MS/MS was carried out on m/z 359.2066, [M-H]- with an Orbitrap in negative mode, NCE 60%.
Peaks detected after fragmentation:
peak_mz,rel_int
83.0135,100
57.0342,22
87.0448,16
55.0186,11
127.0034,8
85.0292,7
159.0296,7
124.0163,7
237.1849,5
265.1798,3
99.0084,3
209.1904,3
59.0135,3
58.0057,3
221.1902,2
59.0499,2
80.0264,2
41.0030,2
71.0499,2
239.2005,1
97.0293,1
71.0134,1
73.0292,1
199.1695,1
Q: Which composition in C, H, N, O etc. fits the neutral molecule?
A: C18H32O7
Q: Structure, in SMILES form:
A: C(CCCCCC)CCCC(C(=O)O)C(O)(CCC(=O)OC)C(=O)O
